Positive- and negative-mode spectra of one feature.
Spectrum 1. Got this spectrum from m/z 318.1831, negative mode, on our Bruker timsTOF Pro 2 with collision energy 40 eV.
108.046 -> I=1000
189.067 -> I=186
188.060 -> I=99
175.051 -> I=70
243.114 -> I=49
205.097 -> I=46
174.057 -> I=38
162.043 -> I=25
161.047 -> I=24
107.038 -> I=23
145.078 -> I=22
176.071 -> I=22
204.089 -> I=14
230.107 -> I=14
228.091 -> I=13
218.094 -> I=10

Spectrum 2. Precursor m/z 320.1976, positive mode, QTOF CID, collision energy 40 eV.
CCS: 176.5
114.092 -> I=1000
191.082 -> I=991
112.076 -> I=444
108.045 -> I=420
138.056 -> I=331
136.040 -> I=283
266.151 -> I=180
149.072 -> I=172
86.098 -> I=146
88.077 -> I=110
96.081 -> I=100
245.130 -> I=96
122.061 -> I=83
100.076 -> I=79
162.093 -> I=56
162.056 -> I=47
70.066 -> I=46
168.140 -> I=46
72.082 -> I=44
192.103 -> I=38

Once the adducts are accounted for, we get 319.1904 from 318.1831 as [M-H]-; 319.1903 from 320.1976 as [M+H]+.
- From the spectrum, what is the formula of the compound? C17H25N3O3
- Label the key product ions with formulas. from the [M+H]+ precursor, 191.082 C10H11N2O2+, 138.056 C7H8NO2+, 114.092 C6H12NO+, 112.076 C6H10NO+, 108.045 C6H6NO+
- Please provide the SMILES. c1c(C)cc(O)nc1C(=O)N(CC1CC1)CC1CN(C)CCO1
